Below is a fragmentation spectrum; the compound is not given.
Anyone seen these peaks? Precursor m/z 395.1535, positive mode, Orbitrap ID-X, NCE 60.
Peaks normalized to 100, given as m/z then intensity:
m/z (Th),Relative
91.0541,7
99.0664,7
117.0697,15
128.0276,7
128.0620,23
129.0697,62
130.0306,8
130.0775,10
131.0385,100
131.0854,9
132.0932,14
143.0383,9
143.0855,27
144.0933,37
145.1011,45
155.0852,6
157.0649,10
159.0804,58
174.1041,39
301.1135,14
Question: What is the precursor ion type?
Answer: [M+H]+
Question: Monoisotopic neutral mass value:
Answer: 394.1463
Question: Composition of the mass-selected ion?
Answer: C21H23N4O2S+
Question: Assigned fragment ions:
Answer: 174.1041 C12H14O+; 159.0804 C11H11O+; 145.1011 C11H13+; 131.0385 C3H7N4S+; 129.0697 C10H9+
Question: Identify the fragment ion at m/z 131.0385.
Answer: C3H7N4S+
Question: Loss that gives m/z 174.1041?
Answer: C9H9N4OS
Question: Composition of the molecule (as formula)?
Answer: C21H22N4O2S
Question: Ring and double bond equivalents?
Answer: 13
Question: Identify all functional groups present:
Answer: ketone, thioether, benzene ring
Question: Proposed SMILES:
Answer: S(CC(=O)c1ccc2c(c1)CCCC2)c1nnc(COc2ccccc2)n1N
